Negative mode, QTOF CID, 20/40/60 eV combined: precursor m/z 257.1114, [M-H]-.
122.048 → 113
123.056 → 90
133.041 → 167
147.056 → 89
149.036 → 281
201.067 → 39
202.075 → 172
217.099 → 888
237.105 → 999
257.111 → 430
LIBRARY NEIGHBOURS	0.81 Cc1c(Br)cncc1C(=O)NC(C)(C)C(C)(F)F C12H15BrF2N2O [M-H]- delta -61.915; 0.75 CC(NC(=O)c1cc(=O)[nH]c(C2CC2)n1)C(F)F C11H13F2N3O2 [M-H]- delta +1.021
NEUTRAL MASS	258.1180
FORMULA	C12H16F2N2O2
FRAGMENTS	237.105 C12H14FN2O2-; 217.099 C12H13N2O2-; 202.075 C11H10N2O2-; 149.036 C7H5N2O2-; 133.041 C7H5N2O-
GROUPS	amide; pyridine
SMILES	Cc1ccc(NC(=O)C(C)(C)CC(F)F)c(O)n1
